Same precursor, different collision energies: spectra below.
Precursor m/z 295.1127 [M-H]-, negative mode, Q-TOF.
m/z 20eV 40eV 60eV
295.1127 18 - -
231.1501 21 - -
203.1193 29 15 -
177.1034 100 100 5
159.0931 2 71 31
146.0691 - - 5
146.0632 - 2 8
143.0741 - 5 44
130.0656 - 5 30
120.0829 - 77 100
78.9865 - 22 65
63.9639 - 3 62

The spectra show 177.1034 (C10H13N2O-) as the strongest signal at low energy, with 120.0829 (C8H10N-) taking its place at high energy.
Fragments	231.1501 C14H19N2O-, 203.1193 C12H15N2O-, 177.1034 C10H13N2O-, 159.0931 C10H11N2-, 143.0741 C10H9N-, 130.0656 C9H8N-, 120.0829 C8H10N-, 78.9865 CH3O2S-
Formula	C14H20N2O3S
Smiles	Cc1cccc(C)c1NC(=O)CN1CCS(=O)(=O)CC1
